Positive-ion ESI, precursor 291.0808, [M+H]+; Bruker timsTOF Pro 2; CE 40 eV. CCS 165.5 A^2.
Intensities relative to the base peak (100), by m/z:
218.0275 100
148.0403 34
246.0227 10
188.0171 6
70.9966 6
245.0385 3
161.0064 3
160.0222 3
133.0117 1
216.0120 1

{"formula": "C14H14N2O3S", "smiles": "c1sc(-c2ccc3c(c2)OCO3)nc1CC(=O)NCC"}
